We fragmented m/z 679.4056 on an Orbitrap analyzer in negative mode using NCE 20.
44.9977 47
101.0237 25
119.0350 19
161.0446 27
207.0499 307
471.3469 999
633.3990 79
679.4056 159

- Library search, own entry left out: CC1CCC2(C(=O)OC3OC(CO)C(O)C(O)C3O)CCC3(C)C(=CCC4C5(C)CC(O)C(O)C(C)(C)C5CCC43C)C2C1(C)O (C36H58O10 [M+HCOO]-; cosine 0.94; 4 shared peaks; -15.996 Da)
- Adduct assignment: [M+HCOO]-
- Which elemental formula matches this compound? C36H58O9
- What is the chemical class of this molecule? Prenol lipids
- Annotated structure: CC1(C)CCC2(C(=O)OC3OC(CO)C(O)C(O)C3O)CCC3(C)C(=CCC4C5(C)CCC(O)C(C)(CO)C5CCC43C)C2C1
